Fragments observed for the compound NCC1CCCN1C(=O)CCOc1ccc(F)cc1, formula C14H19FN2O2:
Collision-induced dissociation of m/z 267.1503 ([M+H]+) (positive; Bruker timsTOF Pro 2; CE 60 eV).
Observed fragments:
|| MZ || I(rel) || Ion ||
|| 95.0301 || 100 || C6H4F+ ||
|| 84.0818 || 34 || C5H10N+ ||
|| 97.0455 || 19 || C6H6F+ ||
|| 75.0241 || 18 ||  ||
|| 125.0408 || 12 || C7H6FO+ ||
|| 74.0164 || 11 ||  ||
|| 77.0401 || 8 ||  ||
|| 123.0361 || 6 ||  ||
Ion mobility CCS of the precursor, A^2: 237.8
